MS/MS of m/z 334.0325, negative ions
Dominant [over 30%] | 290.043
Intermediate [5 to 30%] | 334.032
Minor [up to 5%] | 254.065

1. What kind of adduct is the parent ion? [M-H]-
2. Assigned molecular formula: C13H15ClFNO4S
3. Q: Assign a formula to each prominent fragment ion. 290.043 C12H14ClFNO2S-
4. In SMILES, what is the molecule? Cc1cc(S(=O)(=O)N2CC(C)C(C(=O)O)C2)c(Cl)cc1F
5. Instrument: Bruker timsTOF Pro 2
6. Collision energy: 20 eV
7. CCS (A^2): 167.4
